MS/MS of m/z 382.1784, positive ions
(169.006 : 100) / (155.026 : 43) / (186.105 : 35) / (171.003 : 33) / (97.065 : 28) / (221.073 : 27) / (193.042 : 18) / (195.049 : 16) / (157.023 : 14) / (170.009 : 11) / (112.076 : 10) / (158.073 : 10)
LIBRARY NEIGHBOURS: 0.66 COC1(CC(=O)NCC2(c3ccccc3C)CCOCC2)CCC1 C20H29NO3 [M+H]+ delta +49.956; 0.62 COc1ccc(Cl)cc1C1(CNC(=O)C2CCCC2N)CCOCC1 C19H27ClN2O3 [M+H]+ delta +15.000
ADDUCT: [M+H]+
FORMULA: C20H28ClNO4
SMILES: COc1ccc(Cl)cc1C1(CNC(=O)CC2(OC)CCC2)CCOCC1
INSTRUMENT: Bruker timsTOF Pro 2
COLLISION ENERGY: 40 eV
CCS: 191.2
